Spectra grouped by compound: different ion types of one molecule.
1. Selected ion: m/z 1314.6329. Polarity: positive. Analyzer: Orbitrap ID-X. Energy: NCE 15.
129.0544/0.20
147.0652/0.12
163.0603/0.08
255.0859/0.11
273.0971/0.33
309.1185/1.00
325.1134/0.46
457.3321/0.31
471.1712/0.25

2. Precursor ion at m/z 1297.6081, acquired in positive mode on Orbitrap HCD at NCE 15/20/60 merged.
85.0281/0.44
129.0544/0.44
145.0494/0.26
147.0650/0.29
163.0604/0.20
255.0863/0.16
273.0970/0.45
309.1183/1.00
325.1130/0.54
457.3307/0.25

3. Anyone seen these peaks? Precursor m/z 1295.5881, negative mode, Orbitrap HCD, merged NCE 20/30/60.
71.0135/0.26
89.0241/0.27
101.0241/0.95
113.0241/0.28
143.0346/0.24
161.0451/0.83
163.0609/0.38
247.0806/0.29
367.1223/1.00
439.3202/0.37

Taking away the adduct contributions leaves 1296.5991 from 1314.6329 as [M+NH4]+; 1296.6008 from 1297.6081 as [M+H]+; 1296.5954 from 1295.5881 as [M-H]-.
Q: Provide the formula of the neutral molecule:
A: C60H96O30
Q: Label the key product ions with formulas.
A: from the [M+H]+ precursor, 325.1130 C12H21O10+, 309.1183 C12H21O9+, 273.0970 C12H17O7+, 129.0544 C6H9O3+, 85.0281 C4H5O2+
Q: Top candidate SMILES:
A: CC1OC(OC2C(CO)OC(OCC3OC(OC(=O)C45CCC(C)(C)CC4C4=CCC6C7(C)CC(O)C(OC8OC(CO)C(O)C(O)C8O)C(C)(C(=O)O)C7CCC6(C)C4(C)CC5)C(OC4OC(CO)C(O)C(O)C4O)C(O)C3O)C(O)C2O)C(O)C(O)C1O
